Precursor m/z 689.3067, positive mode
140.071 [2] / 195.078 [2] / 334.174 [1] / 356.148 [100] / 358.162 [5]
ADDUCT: [2M+Na]+
FORMULA: C19H19N5O
SMILES: Cc1cccc(NCc2nnc3n(C)c(=O)c4ccccc4n23)c1C
INSTRUMENT: Bruker timsTOF Pro 2
COLLISION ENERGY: 40 eV
CCS: 247.0
